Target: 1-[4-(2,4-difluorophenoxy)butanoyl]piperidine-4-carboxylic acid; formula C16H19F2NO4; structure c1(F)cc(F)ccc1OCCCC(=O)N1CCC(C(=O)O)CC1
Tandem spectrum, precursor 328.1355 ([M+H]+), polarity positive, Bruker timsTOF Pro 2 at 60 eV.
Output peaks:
82.067, 27.4 C5H8N+
84.082, 100.0 C5H10N+
94.066, 21.4
110.061, 61.3
112.077, 59.8 C6H10NO+
128.071, 25.7 C6H10NO2+
130.087, 19.1 C6H12NO2+
198.113, 31.8 C10H16NO3+
